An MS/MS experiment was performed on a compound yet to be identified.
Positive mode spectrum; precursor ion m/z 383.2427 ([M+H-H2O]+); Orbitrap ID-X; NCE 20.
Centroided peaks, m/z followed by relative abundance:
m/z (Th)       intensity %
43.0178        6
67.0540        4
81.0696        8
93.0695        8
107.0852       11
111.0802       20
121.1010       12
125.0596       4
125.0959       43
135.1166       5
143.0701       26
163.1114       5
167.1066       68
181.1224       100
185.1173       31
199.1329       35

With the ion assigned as [M+H-H2O]+, the free molecule has mass 383.2427 + 17.0033 = 400.2460.
Considering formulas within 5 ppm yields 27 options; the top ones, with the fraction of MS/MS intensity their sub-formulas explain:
C21H36O7 -0.3 ppm, 100%
C12H30F2N10O3 -2.6 ppm, 75%
C22H37FO3S +3.1 ppm, 76%
C22H32N4O3 -3.6 ppm, 76%
m/z 199.1329 cannot arise from C22H32N4O3, but from C21H36O7 it is readily C11H19O3+.
Chosen: C21H36O7. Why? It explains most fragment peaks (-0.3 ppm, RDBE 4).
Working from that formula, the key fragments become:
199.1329 C11H19O3+, loss of C10H16O3
185.1173 C10H17O3+, loss of C11H18O3
181.1224 C11H17O2+, loss of C10H18O4
167.1066 C10H15O2+, loss of C11H20O4
143.0701 C7H11O3+, loss of C14H24O3
125.0959 C8H13O+, loss of C13H22O5
111.0802 C7H11O+, loss of C14H24O5
Biosynthetic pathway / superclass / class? Polyketides > Polyethers
Identity: Bonactin, C21H36O7, structure CCC(O)CC1CCC(C(C)C(=O)OC(C)CC2CCC(C(C)C(=O)O)O2)O1.
